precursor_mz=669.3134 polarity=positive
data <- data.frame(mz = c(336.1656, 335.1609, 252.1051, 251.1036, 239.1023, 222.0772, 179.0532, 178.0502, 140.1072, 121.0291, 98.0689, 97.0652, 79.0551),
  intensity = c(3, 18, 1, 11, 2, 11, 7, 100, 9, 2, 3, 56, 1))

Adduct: [2M+H]+. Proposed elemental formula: C17H22N2O5. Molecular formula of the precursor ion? C34H45N4O10+. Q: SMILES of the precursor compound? NC(=O)COc1cccc(C(=O)N2CCOC3(CCCOC3)C2)c1. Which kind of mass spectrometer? Bruker timsTOF Pro 2. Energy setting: 60 eV. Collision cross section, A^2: 241.2.
